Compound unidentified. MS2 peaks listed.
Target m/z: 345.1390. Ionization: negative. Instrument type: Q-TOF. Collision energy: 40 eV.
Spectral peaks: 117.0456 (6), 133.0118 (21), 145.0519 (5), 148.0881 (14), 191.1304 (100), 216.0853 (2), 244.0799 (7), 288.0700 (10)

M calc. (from [M-H]-): 345.1390 + 1.0073 = 346.1463 Da
Formula: C17H22N4O2S, -0.2 ppm, RDBE 9 (one of 67 candidates at 10 ppm).
Main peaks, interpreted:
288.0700 C13H12N4O2S-, loss of C4H9
244.0799 C14H14NOS-, loss of C3H7N3O
191.1304 C10H15N4-, loss of C7H6O2S
148.0881 C8H10N3-, loss of C9H11NO2S
117.0456 C7H5N2-, loss of C10H16N2O2S
Candidate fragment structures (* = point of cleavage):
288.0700 *c1n[nH]c(C2CN(S(=O)(=O)Cc3ccccc3)CC2*)n1
191.1304 *N1CC(c2nc(C)n[nH]2)C(C2CC2)C1
148.0881 *C(c1nc(C)n[nH]1)C(*)C1CC1
These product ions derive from Cc1n[nH]c(C2CN(S(=O)(=O)Cc3ccccc3)CC2C2CC2)n1, molecular formula C17H22N4O2S.
Similar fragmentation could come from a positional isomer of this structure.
